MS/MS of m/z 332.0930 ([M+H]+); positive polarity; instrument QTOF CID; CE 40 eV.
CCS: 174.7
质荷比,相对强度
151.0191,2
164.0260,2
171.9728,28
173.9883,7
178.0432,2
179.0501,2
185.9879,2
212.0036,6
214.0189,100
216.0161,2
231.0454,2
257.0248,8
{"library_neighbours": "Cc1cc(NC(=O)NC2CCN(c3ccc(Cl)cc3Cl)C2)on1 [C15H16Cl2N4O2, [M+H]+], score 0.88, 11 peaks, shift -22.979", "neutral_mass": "331.0854", "formula": "C14H19Cl2N3O2", "fragments": "257.0248 C11H11Cl2N2O+; 214.0189 C10H10Cl2N+; 171.9728 C7H4Cl2N+", "rdbe": "6", "smiles": "CC(O)CNC(=O)NC1CCN(c2ccc(Cl)cc2Cl)C1"}
